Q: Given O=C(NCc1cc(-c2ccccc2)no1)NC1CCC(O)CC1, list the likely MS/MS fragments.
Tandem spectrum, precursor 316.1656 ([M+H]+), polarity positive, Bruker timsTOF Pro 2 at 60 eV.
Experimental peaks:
m/z=77.0387 | y=100
m/z=79.0549 | y=13
m/z=81.0696 | y=12
m/z=91.0550 | y=14
m/z=92.0490 | y=3
m/z=103.0540 | y=19
m/z=104.0493 | y=30
m/z=116.0612 | y=2
m/z=118.0650 | y=32
m/z=130.0648 | y=32
m/z=144.0443 | y=5
m/z=146.0598 | y=7
m/z=158.0618 | y=7
m/z=173.0679 | y=2
m/z=183.0554 | y=3
Collision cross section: 182.8
